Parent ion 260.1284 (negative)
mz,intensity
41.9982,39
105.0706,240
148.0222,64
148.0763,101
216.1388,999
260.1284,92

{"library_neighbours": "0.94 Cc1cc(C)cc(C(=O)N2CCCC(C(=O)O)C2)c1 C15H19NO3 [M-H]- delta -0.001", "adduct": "[M-H]-", "candidate_formulas": "C10H20ClN5O (+0.1 ppm), C10H19F4NO2 (+1.9 ppm), C13H21F2NS (-2.3 ppm), C15H19NO3 (-3.1 ppm); 6 CHNOPSFCl formulas within 5 ppm", "formula": "C15H19NO3", "fragments": "216.1388 C14H18NO-; 148.0763 C9H10NO-; 105.0706 C8H9-; 41.9982 CNO-", "smiles": "Cc1cccc(C)c1C(=O)N1CCCC(C(=O)O)C1", "instrument": "Orbitrap ID-X", "collision_energy": "NCE 30"}
